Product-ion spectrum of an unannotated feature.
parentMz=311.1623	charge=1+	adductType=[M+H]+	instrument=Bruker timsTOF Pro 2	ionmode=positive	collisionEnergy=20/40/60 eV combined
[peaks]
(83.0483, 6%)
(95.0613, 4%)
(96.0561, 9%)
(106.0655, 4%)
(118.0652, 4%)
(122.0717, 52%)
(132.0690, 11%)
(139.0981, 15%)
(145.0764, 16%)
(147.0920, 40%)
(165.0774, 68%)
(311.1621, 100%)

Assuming [M+H]+, what neutral mass results? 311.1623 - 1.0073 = 310.1550 Da.
Considering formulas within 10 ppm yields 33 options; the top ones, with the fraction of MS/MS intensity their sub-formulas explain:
C13H19FN6O2 -1.1 ppm, 100%
C16H18N6O +2.6 ppm, 98%
C14H23N4O2P -2.7 ppm, 100%
C15H23ClN4O -3.3 ppm, 98%
C13H22N6OS -8.2 ppm, 98%
Fragment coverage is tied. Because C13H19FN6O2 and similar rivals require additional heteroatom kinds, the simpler C16H18N6O is chosen (+2.6 ppm; RDBE 11).
Breaking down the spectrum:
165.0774 C7H9N4O+, loss of C9H10N2
147.0920 C9H11N2+, loss of C7H8N4O
145.0764 C9H9N2+, loss of C7H10N4O
139.0981 C6H11N4+, loss of C10H8N2O
122.0717 C6H8N3+, loss of C10H11N3O
Assign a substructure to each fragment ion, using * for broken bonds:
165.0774 *C(=O)NC1CCc2ncnn2C1
147.0920 *Nc1ccc2ccn(C)c2c1
145.0764 *Nc1ccc2ccn(C)c2c1
139.0981 *NC1CCc2ncnn2C1
These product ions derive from Cn1ccc2ccc(NC(=O)NC3CCc4ncnn4C3)cc21, molecular formula C16H18N6O.
